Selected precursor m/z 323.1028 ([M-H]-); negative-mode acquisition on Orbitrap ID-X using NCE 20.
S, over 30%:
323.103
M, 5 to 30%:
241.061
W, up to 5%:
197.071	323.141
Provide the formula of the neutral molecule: C18H16N2O4
Which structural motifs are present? amide; benzene ring; furan
Identified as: 5-methyl-N-{2-[(5-methyl-2-furoyl)amino]phenyl}-2-furamide
Connectivity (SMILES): Cc1ccc(C(=O)Nc2ccccc2NC(=O)c2ccc(C)o2)o1
